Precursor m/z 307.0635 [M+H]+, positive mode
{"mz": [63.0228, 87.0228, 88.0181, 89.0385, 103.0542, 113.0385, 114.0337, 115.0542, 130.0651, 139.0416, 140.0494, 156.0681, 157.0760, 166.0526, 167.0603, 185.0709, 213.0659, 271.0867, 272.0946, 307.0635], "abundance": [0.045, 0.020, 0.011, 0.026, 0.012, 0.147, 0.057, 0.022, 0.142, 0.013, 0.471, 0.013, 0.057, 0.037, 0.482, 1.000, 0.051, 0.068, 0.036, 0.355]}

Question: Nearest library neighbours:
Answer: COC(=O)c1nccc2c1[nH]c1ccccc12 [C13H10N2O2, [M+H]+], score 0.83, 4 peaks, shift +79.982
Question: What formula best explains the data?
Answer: C18H11ClN2O
Question: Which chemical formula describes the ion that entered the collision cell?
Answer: C18H12ClN2O+
Question: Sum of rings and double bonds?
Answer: 14
Question: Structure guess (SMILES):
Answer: O=C(c1ccccc1Cl)c1nccc2c1[nH]c1ccccc12
Question: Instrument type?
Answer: Orbitrap ID-X, MSn scans merged into one pseudo-MS2
Question: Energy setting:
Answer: NCE 20/40/45/60 merged
